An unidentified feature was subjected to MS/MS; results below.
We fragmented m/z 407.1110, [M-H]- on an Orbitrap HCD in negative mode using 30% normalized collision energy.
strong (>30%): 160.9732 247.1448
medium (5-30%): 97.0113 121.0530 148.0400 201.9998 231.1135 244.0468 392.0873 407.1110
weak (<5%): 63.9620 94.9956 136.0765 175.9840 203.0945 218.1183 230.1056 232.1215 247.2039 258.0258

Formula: C19H24N2O4S2
Smiles: COc1ccc(NC(=O)C2CCCN(S(=O)(=O)c3ccc(C)s3)C2)cc1C
